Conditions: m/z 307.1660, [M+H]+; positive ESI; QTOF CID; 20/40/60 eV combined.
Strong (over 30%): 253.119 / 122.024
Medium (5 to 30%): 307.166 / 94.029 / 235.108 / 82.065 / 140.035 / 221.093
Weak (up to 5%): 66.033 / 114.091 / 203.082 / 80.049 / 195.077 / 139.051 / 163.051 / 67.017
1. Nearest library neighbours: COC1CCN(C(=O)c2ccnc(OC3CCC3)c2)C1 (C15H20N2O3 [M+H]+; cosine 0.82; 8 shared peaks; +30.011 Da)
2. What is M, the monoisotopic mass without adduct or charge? 306.1580
3. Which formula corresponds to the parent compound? C16H22N2O4
4. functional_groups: amide; alcohol; methoxy; pyridine; pyrrolidine
5. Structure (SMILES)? COC1CC(CO)N(C(=O)c2ccnc(OC3CCC3)c2)C1
